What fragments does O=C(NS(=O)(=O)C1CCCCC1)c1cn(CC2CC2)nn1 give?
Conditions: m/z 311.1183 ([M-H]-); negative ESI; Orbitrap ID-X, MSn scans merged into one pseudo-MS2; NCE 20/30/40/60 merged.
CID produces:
high (>30%):
63.962 [O2S-], 162.059 [C6H12NO2S-], 186.059, 78.973 [HNO2S-], 311.118 [C13H19N4O3S-], 147.048 [C6H11O2S-]
mid (5-30%):
79.981 [H2NO2S-], 61.970 [NOS-], 102.973 [C2HNO2S-], 41.998 [CNO-]
low (<5%):
48.975 [HOS-], 183.011, 200.026, 64.970 [HO2S-], 187.055
